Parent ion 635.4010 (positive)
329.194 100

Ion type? [2M+Na]+. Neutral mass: 306.2056. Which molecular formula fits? C16H26N4O2. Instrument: Bruker timsTOF Pro 2. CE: 40 eV. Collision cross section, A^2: 252.5.
